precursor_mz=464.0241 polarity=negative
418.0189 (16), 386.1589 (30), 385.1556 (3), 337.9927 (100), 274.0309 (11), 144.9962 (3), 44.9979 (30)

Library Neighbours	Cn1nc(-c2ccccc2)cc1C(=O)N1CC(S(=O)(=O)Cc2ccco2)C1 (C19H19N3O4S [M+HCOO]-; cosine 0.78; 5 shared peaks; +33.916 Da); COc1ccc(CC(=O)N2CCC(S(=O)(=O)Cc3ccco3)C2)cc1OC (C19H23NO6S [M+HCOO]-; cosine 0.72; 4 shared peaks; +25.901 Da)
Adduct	[M+HCOO]-
Neutral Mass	419.0264
Candidate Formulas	C14H11F6NO5S (-0.8 ppm), C16H18ClNO6S2 (-1.2 ppm), C10H15Cl2N5O9 (+2.9 ppm), C23H6FN5OS (-4.3 ppm); 131 CHNOPSFCl formulas within 5 ppm
Formula	C16H18ClNO6S2
Neutral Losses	CH2O2 (formic acid from the adduct) to 418.0189
Smiles	C1(S(=O)(=O)Cc2ccco2)CCN(S(=O)(=O)c2ccc(OC)c(Cl)c2)C1
Instrument	Orbitrap ID-X
Collision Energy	NCE 20
